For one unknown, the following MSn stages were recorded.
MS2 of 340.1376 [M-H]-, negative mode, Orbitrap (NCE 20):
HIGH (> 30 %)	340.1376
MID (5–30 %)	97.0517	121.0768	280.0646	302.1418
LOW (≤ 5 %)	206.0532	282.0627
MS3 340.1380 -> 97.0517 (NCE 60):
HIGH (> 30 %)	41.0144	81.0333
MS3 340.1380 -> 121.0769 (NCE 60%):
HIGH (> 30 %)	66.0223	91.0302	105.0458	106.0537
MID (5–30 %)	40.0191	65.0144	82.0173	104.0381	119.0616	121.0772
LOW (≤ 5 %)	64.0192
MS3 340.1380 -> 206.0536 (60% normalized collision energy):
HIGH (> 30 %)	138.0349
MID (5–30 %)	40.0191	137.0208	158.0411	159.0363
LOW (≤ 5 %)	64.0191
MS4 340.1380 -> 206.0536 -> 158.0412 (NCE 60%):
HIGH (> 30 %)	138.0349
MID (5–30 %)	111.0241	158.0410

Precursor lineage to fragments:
C18H16F2N5- -(C11H7F2N3)-> C7H9N2-
C18H16F2N5- -(C8H10N2)-> C10H6F2N3- -(FHN2)-> C10H5FN-
1. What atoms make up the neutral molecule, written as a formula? C18H17F2N5
2. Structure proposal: Fc1cccc(F)c1-c1ccc(N2CCC(c3ncc[nH]3)CC2)nn1
